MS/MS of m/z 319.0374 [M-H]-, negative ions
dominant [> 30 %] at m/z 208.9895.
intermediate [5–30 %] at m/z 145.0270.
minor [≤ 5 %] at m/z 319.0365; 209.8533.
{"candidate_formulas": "C12H11F3N2O3S (+1.3 ppm), C10H13F5N2S2 (+2.0 ppm), C10H16F3O4PS (-3.8 ppm), C9H12N4O7S (+6.3 ppm); 96 CHNOPSFCl formulas within 10 ppm", "formula": "C12H11F3N2O3S", "name": "N-(3,5-dimethyl-1,2-oxazol-4-yl)-3-(trifluoromethyl)benzene-1-sulfonamide", "smiles": "c1(C)onc(C)c1NS(=O)(=O)c1cccc(C(F)(F)F)c1", "instrument": "Bruker timsTOF Pro 2", "collision_energy": "20 eV", "ccs": "159.8"}
